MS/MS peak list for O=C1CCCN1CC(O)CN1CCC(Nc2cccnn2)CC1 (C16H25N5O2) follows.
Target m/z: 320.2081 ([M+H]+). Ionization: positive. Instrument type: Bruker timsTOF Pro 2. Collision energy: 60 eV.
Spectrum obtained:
**strong (above 30% of base peak)** 98.061 [C5H8NO+], 142.087 [C7H12NO2+]
**medium (5-30%)** 69.034 [C4H5O+], 70.066 [C4H8N+], 86.061 [C4H8NO+], 108.056 [C5H6N3+], 124.077 [C7H10NO+], 134.072 [C7H8N3+], 148.088 [C8H10N3+]
**weak (below 5%)** 68.050 [C4H6N+], 96.056 [C4H6N3+], 96.081 [C6H10N+], 98.097 [C6H12N+], 100.076 [C5H10NO+], 122.097 [C8H12N+], 162.102 [C9H12N3+]
CCS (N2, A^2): 171.7
